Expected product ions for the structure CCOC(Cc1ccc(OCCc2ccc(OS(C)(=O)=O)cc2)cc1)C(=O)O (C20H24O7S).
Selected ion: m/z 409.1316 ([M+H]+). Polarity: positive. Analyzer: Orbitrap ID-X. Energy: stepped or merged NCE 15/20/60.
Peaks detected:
Medium (5-30%) at m/z 79.0210	119.0492 [C8H7O+]	335.0966 [C17H19O5S+]	91.0539 [C7H7+]	93.0699 [C7H9+].
Tall (>30%) at m/z 121.0647 [C8H9O+]	199.0426 [C9H11O3S+]	120.0569 [C8H8O+].
